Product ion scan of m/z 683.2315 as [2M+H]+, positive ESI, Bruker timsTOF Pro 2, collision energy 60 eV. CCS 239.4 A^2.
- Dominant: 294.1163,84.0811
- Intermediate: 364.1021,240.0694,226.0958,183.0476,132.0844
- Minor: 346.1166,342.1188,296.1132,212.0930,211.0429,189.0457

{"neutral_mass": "341.1119", "formula": "C16H23NO3S2", "smiles": "CCS(=O)(=O)c1cccc(CC(=O)N2CCCC2CSC)c1"}
